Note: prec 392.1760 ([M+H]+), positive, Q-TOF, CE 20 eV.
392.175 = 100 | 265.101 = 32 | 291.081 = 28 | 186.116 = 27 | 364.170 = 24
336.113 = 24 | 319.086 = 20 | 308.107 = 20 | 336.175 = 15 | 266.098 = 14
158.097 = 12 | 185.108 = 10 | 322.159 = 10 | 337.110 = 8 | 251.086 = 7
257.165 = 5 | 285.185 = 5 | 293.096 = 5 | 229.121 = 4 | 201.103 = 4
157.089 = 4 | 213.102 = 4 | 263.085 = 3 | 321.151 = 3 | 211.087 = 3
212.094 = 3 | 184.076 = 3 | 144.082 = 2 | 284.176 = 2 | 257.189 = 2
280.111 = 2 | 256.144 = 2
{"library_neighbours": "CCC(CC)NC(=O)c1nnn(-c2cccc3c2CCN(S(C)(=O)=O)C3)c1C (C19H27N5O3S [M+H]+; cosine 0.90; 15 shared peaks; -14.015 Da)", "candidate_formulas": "C13H20F3N9O2 (-1.2 ppm), C16H32Cl2FNO4 (-1.3 ppm), C18H25N5O3S (+2.3 ppm), C18H22FN5O4 (+8.0 ppm); 98 CHNOPSFCl formulas within 10 ppm", "formula": "C18H25N5O3S", "precursor_ion": "C18H26N5O3S+", "smiles": "CCC(C)NC(=O)c1nnn(-c2cccc3c2CCN(S(C)(=O)=O)C3)c1C"}
